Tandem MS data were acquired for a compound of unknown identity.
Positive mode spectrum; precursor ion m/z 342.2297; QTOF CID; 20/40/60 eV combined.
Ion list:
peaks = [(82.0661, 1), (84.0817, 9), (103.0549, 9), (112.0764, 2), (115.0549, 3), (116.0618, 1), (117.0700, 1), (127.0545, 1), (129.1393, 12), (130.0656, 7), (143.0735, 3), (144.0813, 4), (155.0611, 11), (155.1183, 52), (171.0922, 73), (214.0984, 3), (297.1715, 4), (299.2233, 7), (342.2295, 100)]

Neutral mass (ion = [M+H]+): 342.2297 - 1.0073 = 341.2224 Da.
Note: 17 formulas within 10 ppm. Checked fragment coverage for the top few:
C16H28FN5O2 -0.8 ppm, 47%
C17H32N3O2P -2.3 ppm, 45%
C19H27N5O +2.5 ppm, 100%
C18H32ClN3O -2.8 ppm, 38%
C16H31N5OS -7.4 ppm, 43%
C19H27N5O (+2.5 ppm, RDBE 9) gives the best fit to the product ions.
Main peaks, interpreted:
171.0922 C11H11N2+, loss of C8H17N3O
155.1183 C8H15N2O+, loss of C11H13N3
155.0611 C10H7N2+, loss of C9H21N3O
129.1393 C7H17N2+, loss of C12H11N3O
84.0817 C5H10N+, loss of C14H18N4O
Spectrum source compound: CN(C)CC1CCN(C(=O)NCc2cccc(-c3cnn(C)c3)c2)C1, C19H27N5O.
